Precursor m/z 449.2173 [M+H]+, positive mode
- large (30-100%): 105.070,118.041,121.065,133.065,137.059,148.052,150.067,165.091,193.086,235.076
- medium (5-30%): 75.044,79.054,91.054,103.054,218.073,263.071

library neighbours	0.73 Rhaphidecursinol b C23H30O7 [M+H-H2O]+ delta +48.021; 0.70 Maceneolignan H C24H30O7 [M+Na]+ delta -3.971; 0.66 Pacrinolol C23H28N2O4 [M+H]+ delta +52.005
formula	C24H32O8
fragments	165.091 C10H13O2+; 133.065 C9H9O+; 105.070 C8H9+
rdbe	9
class	Organic oxygen compounds / Organooxygen compounds
np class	Shikimates and Phenylpropanoids > Lignans > Neolignans
groups	ketone, methoxy
smiles	C=CCC12C=C(OC)C(=O)C(OC)(OC)C1C1C(C=CC)=CC2(OC)C(=O)C1(OC)OC
name	Isoasatone A
main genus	Asarum
instrument	Orbitrap ID-X
collision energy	NCE 60
